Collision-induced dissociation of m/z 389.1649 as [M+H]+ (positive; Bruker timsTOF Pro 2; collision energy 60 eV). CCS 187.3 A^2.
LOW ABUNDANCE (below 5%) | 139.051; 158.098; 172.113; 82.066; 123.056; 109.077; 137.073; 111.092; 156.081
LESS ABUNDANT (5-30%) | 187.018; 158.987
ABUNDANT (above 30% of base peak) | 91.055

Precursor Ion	C19H25N4O3S+
Formula	C19H24N4O3S
Groups	tertiary amine, sulfonamide, benzene ring, pyrrolidine, pyrazole
Name	rac-(3aR,6aR)-1-benzyl-5-{5H,6H,7H-pyrazolo[3,2-b][1,3]oxazine-3-sulfonyl}-octahydropyrrolo[3,4-b]pyrrole
Smiles	O=S(=O)(c1cnn2c1OCCC2)N1CC2CCN(Cc3ccccc3)C2C1
